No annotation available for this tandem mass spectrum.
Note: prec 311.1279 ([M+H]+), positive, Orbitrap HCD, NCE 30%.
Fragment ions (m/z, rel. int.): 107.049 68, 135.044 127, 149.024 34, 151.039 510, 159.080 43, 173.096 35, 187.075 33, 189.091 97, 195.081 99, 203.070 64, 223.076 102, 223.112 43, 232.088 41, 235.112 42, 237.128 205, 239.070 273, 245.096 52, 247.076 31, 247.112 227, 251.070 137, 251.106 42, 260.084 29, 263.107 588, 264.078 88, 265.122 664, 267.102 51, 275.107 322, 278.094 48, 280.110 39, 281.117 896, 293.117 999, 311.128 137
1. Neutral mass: 310.1205
2. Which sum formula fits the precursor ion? C19H19O4+
3. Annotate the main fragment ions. 293.117 C19H17O3+, 281.117 C18H17O3+, 265.122 C18H17O2+, 263.107 C18H15O2+, 151.039 C8H7O3+
4. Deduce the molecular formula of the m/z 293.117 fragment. C19H17O3+
5. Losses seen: H2O (water) to 293.117; CH2O (formaldehyde) to 281.117
6. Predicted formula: C19H18O4
7. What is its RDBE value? 11
8. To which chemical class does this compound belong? Phenanthrenes and derivatives / Phenanthrols
9. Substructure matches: ketone, phenol, alcohol, benzene ring
10. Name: 1,7,8-trihydroxy-3-methyl-2,3,4,7-tetrahydro-1H-benzo[a]anthracen-12-one
11. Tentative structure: CC1Cc2ccc3c(c2C(O)C1)C(=O)c1cccc(O)c1C3O
